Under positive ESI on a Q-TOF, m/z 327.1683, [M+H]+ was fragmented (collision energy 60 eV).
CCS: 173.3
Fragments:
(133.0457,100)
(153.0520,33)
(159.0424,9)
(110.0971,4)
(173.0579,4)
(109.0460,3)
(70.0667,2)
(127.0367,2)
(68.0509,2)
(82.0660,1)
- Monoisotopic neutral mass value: 326.1606
- Which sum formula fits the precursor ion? C17H22F3N2O+
- Which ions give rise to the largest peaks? 173.0579 C9H8F3+, 159.0424 C8H6F3+, 110.0971 C7H12N+
- Assign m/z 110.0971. C7H12N+
- Single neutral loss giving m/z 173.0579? C8H14N2O
- Which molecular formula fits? C17H21F3N2O
- Ring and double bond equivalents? 7
- Groups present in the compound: amide, secondary amine, benzene ring, pyrrolidine, trifluoromethyl
- Give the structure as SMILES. c1ccc(CCC(=O)N(C2CC2)C2CCNC2)c(C(F)(F)F)c1
